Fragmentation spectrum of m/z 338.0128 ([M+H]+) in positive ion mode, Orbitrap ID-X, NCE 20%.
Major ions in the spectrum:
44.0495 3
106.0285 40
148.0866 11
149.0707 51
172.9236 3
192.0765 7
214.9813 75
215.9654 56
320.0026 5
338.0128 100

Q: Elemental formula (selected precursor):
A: C13H13BrN3O3+
Q: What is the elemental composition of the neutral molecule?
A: C13H12BrN3O3
Q: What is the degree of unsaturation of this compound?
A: 9
Q: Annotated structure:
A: O=C(NCCNC(=O)c1ccc(Br)o1)c1cccnc1
